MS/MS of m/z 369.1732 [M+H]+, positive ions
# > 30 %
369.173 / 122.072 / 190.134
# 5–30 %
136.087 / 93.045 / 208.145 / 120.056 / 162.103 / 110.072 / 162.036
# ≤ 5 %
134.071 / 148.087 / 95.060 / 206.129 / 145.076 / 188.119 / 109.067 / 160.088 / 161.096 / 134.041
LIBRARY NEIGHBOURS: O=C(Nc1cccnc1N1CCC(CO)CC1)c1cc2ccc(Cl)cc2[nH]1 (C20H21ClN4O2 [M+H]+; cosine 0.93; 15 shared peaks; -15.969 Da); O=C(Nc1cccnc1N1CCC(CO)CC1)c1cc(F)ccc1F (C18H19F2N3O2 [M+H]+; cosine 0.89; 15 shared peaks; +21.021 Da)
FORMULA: C20H21FN4O2
RDBE: 12
SMILES: O=C(Nc1cccnc1N1CCC(CO)CC1)c1cc2c(F)cccc2[nH]1
INSTRUMENT: Bruker timsTOF Pro 2
COLLISION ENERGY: 20/40/60 eV combined
CCS: 186.6
